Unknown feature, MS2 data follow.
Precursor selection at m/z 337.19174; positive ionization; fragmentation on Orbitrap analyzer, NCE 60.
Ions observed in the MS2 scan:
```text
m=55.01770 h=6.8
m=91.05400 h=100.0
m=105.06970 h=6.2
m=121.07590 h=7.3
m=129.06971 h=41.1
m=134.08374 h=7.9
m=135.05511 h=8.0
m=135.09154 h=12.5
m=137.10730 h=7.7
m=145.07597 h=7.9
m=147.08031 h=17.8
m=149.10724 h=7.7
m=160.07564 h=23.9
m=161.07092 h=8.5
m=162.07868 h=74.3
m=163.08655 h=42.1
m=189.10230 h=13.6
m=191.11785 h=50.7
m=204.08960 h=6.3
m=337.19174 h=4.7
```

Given [M+H]+, one obtains M = 337.19174 - 1.0073 = 336.1845 Da.
Even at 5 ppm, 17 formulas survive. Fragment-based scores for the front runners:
C18H25FN2O3 -1.4 ppm, 100%
C21H24N2O2 +2.0 ppm, 100%
C16H25ClN6 +4.6 ppm, 58%
Candidate C21H24N2O2 preferred (+2.0 ppm, RDBE 11); candidates such as C18H25FN2O3 achieve the same coverage only with more heteroatom kinds.
Interpreting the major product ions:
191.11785 C11H15N2O+, loss of C10H10O
189.10230 C11H13N2O+, loss of C10H12O
163.08655 C9H11N2O+, loss of C12H14O
162.07868 C9H10N2O+, loss of C12H15O
160.07564 C10H10NO+, loss of C11H15NO
147.08031 C10H11O+, loss of C11H14N2O
135.09154 C8H11N2+, loss of C13H14O2
129.06971 C10H9+, loss of C11H16N2O2
91.05400 C7H7+, loss of C14H18N2O2; benzyl/tropylium
Annotation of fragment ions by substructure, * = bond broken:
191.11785 *Nc1ccc2c(c1)CCC(=O)N2CC
189.10230 *Nc1ccc2c(c1)CCC(=O)N2CC
163.08655 *Nc1ccc2c(c1)CCC(=O)N2*
162.07868 *Nc1ccc2c(c1)CCC(=O)N2*
Everything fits C1Cc2cc(NC(=O)CCCc3ccccc3)ccc2N(CC)C1=O, a C21H24N2O2 molecule.
